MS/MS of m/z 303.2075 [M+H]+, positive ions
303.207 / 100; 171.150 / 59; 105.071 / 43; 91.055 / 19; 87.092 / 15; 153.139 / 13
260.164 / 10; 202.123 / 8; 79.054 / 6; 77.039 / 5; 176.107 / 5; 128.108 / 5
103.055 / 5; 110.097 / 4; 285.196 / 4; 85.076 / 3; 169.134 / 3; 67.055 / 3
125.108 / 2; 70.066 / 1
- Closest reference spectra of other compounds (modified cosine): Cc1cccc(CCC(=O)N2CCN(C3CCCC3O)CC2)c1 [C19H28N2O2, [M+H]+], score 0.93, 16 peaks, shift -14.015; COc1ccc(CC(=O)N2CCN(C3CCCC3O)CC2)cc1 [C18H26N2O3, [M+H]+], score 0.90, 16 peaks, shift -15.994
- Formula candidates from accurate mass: C18H26N2O2 (+2.6 ppm), C17H31ClO2 (-3.4 ppm), C8H24F2N8O2 (+4.0 ppm), C13H27ClN6 (+5.5 ppm); 11 CHNOPSFCl formulas within 10 ppm
- Which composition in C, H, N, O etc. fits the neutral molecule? C18H26N2O2
- Record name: 1-[4-(2-hydroxycyclopentyl)piperazin-1-yl]-3-phenylpropan-1-one
- SMILES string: O=C(CCc1ccccc1)N1CCN(C2CCCC2O)CC1
- Which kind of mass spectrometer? Bruker timsTOF Pro 2
- Energy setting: 20/40/60 eV combined
- CCS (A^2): 169.8
